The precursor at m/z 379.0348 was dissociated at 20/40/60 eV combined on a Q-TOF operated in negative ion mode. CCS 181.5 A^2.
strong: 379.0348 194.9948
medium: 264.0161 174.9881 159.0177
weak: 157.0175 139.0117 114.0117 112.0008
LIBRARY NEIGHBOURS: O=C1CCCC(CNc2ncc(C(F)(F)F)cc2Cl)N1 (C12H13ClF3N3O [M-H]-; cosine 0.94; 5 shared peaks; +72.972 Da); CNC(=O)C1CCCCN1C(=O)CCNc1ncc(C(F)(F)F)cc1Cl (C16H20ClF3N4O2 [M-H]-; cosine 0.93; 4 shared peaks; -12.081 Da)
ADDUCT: [M-H]-
CANDIDATE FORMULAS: C14H13Cl2F3N4O (+0.6 ppm), C12H23ClFO4PS2 (-7.1 ppm), C12H15ClF2N6S2 (-9.3 ppm); 198 CHNOPSFCl formulas within 10 ppm
FORMULA: C14H13Cl2F3N4O
PRECURSOR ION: C14H12Cl2F3N4O-
SMILES: Cn1cc(Cl)cc1C(=O)NCCNc1ncc(C(F)(F)F)cc1Cl
